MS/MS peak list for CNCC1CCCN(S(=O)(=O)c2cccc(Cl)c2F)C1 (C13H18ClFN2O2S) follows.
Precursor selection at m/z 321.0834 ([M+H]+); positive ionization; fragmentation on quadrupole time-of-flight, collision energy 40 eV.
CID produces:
strong (>30%): 192.953 235.995
medium (5-30%): 82.065 96.081 97.089 128.991 156.997 290.042 321.085
weak (<5%): 144.986 194.968 221.979
